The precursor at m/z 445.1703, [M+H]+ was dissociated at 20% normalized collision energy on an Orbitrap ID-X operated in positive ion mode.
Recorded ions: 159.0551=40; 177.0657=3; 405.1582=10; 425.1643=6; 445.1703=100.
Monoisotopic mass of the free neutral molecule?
444.1634
What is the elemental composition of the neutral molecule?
C20H19F3N8O
Fragment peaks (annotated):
425.1643 C20H19F2N8O+; 405.1582 C20H18FN8O+; 159.0551 C9H7N2O+
Any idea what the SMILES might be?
Cn1nc(C(=O)N2CCCN(c3ccc4nnc(C(F)(F)F)n4n3)CC2)c2ccccc21
